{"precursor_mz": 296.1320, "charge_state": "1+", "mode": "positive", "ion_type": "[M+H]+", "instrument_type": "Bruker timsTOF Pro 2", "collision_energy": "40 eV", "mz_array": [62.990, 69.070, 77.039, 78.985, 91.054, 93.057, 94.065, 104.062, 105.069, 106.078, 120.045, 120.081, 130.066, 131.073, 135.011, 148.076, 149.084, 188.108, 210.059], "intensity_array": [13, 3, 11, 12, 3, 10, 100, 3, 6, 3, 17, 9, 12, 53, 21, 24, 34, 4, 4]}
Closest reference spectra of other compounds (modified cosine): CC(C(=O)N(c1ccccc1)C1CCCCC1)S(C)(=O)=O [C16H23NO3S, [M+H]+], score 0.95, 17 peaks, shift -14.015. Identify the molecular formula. C15H21NO3S. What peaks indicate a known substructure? 77.039 = phenyl. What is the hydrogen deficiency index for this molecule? 6. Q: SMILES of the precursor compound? O=S(C)(=O)C(C)C(=O)N(c1ccccc1)C1CCCC1.
